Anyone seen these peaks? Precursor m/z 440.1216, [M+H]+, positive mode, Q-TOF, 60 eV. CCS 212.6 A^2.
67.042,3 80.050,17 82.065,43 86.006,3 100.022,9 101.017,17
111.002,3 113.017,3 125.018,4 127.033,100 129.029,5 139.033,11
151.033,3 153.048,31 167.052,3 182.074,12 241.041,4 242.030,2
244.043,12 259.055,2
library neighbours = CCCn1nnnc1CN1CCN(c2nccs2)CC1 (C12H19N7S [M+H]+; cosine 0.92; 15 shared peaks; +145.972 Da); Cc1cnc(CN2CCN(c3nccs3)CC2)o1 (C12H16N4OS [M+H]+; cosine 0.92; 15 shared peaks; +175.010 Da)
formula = C21H21N5O2S2
smiles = s1c(-c2ccc(OC)cc2)cc2nc(CN3CCN(c4nccs4)CC3)[nH]c(=O)c12
